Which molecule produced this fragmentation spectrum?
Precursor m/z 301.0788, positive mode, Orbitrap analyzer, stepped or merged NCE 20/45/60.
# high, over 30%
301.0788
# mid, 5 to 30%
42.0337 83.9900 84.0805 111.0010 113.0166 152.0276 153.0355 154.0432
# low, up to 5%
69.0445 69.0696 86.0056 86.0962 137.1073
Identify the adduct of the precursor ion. [M+H]+. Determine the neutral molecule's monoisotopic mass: 300.0715. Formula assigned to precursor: C11H17N4O2S2+. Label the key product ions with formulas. 154.0432 C6H8N3S+, 153.0355 C6H7N3S+, 152.0276 C6H6N3S+, 84.0805 C5H10N+, 83.9900 C3H2NS+, 42.0337 C2H4N+. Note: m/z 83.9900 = C3H2NS+. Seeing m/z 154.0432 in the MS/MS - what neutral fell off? C5H9NO2S. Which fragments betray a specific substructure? 84.0805 = tetrahydropyridinium (piperidine type). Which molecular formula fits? C11H16N4O2S2. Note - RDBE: 6. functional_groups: sulfonamide; piperidine; imidazole. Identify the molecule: 1-({2,6-DIMETHYLIMIDAZO[2,1-B][1,3,4]THIADIAZOL-5-YL}SULFONYL)PIPERIDINE. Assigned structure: Cc1nn2c(S(=O)(=O)N3CCCCC3)c(C)nc2s1.
